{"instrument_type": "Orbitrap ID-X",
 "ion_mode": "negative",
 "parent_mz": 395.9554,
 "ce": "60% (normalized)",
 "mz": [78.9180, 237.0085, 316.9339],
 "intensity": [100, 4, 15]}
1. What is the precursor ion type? [M-H]-
2. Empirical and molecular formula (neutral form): C15H10BrClFN3O2
3. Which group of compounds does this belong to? Benzoic acids and derivatives
4. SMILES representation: O=C(O)c1cc2c(ncn2C)c(F)c1Nc1ccc(Br)cc1Cl
